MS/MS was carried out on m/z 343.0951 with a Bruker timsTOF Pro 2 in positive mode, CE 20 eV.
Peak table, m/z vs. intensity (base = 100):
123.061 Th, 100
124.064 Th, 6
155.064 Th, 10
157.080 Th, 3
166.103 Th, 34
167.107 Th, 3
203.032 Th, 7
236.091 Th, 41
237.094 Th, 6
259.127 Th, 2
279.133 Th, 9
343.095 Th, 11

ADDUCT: [M+H]+
FORMULA: C15H19FN2O2S2
SMILES: Fc1cc(C)ccc1CS(=O)(=O)N(C)CCc1ncc(C)s1
